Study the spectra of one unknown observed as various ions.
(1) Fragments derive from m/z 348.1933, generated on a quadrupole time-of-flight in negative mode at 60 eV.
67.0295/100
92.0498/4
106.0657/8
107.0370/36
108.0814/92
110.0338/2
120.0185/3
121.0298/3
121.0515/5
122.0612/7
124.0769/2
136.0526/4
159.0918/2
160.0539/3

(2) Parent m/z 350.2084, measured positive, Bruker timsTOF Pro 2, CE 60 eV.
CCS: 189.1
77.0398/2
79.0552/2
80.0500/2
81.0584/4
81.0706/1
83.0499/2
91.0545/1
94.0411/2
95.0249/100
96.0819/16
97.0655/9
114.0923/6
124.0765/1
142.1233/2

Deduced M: 349.2006 from 348.1933 as [M-H]-; 349.2011 from 350.2084 as [M+H]+.
Question: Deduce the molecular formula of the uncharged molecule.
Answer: C18H27N3O4
Question: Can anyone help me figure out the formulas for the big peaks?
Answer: from the [M-H]- precursor, 136.0526 C6H6N3O-, 122.0612 C7H8NO-, 106.0657 C7H8N-, 92.0498 C6H6N-, 67.0295 C3H3N2-
Question: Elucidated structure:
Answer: CCOC1CC(NC(=O)c2ccnn2C2CCCC2)(C(=O)O)C1(C)C
